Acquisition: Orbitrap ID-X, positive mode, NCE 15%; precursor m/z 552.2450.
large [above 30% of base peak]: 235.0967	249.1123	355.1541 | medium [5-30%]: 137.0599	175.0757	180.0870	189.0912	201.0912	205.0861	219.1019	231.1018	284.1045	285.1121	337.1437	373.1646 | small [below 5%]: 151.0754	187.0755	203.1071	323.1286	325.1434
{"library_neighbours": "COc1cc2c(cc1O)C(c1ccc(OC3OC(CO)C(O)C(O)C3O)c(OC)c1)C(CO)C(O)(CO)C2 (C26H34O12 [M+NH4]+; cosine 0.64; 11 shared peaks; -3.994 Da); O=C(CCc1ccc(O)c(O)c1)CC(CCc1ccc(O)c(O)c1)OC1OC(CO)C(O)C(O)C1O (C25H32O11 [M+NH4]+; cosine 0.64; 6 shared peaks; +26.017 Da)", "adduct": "[M+NH4]+", "formula": "C27H34O11", "name": "Phillyrin", "smiles": "C12COC(c3ccc(OC4OC(CO)C(O)C(O)C4O)c(OC)c3)C1COC2c1ccc(OC)c(OC)c1", "reported_from": "Forsythia suspensa, Phillyrea latifolia, Forsythia koreana and 8 more"}
